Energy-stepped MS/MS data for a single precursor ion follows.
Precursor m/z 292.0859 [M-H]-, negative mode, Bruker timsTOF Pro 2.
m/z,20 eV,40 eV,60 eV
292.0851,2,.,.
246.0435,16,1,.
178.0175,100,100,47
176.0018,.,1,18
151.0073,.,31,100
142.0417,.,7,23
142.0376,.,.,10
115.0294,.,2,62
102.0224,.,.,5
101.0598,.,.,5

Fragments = 246.0435 C12H9ClN3O-; 178.0175 C8H5ClN3-; 176.0018 C8H3ClN3-; 142.0417 C8H4N3-
Formula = C14H16ClN3O2
Name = ethyl 3-[(7-chloroquinazolin-4-yl)amino]-2-methylpropanoate
Smiles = CCOC(=O)C(C)CNc1ncnc2cc(Cl)ccc12
